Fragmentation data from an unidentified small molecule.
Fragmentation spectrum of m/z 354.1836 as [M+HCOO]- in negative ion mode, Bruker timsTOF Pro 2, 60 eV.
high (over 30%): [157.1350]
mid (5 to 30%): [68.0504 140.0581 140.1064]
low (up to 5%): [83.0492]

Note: [M+HCOO]- assumed; M = 354.1836 - 44.9982 = 309.1854 Da.
Considering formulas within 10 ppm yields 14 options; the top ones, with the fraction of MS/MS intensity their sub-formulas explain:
C16H24FN3O2 +0.5 ppm, 100%
C19H23N3O +4.2 ppm, 100%
C14H23F4N3 +8.4 ppm, 100%
Candidates C16H24FN3O2 and C19H23N3O explain the spectrum equally; C16H24FN3O2 is correct (+0.5 ppm, RDBE 6).
Annotated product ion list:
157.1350 C8H17N2O-, loss of C9H8FNO3
140.1064 C8H14NO-, loss of C9H11FN2O3
140.0581 C6H8N2O2-, loss of C11H17FNO2
68.0504 C4H6N-, loss of C13H19FN2O4
Rough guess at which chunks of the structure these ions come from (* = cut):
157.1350 *NC(CCC)C(=O)NCCC
140.1064 *C(CCC)C(=O)NCCC
68.0504 *NC(*)CCC
Answer: C16H24FN3O2, CCCNC(=O)C(CCC)NC(=O)NCc1ccc(F)cc1
